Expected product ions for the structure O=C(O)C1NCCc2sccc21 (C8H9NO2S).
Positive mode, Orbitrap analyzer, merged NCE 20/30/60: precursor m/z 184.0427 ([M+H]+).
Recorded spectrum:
* (138.0372 100)
* (184.0428 59)
* (155.0161 58)
* (137.0055 48)
* (109.0102 38)
* (99.0259 14)
* (111.0261 12)
* (65.0382 10)
* (127.0211 5)
* (123.0262 3)
* (67.0538 3)
* (94.0647 2)
* (55.0540 2)
